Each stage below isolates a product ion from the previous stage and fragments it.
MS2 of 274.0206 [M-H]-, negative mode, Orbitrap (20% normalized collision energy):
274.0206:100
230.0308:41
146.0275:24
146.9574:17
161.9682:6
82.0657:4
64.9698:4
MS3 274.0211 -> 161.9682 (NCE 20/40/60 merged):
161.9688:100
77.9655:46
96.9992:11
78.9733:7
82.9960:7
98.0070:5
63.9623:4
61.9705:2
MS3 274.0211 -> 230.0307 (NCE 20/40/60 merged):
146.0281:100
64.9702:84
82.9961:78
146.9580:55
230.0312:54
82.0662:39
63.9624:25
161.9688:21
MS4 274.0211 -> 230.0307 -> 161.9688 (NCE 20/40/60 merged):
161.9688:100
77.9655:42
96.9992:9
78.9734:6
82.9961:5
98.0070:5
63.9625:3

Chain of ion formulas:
C10H12NO4S2- -(C6H8O2)-> C4H4NO2S2-
C10H12NO4S2- -(CO2)-> C9H12NO2S2- -(C5H8)-> C4H4NO2S2-
Which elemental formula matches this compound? C10H13NO4S2
Connectivity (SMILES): O=C(O)C1CCN(S(=O)(=O)c2ccsc2)CC1
